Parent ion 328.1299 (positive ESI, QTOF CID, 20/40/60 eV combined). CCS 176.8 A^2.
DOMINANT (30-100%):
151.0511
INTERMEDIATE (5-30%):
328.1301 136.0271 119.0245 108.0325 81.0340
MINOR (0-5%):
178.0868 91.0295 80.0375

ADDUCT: [M+H]+
NEUTRAL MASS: 327.1219
PRECURSOR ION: C17H18N3O4+
FRAGMENTS: 178.0868 C10H12NO2+, 151.0511 C7H7N2O2+, 136.0271 C6H4N2O2+, 119.0245 C6H3N2O+, 108.0325 C5H4N2O+, 81.0340 C5H5O+
FORMULA: C17H17N3O4
RDBE: 11
GROUPS: methoxy; urea; pyridine; furan
SMILES: COc1ccc(NC(=O)N(Cc2ccco2)Cc2ccco2)cn1
